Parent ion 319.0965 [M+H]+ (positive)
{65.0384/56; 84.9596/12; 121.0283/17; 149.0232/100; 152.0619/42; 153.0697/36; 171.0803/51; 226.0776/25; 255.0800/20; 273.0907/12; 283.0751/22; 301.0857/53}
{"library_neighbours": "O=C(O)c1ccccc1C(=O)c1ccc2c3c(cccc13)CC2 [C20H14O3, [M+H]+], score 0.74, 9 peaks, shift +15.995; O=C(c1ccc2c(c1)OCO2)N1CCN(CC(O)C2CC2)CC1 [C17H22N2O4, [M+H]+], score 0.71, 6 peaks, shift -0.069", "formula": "C20H14O4", "fragments": "301.0857 C20H13O3+; 149.0232 C8H5O3+; 65.0384 C5H5+", "neutral_losses": "H2O (water) to 301.0857", "smiles": "O=C(O)c1ccccc1C(=O)c1ccc(O)c(-c2ccccc2)c1", "name": "Fendizoic acid", "instrument": "Orbitrap ID-X, MSn scans merged into one pseudo-MS2", "collision_energy": "merged NCE 15/20/40/60"}
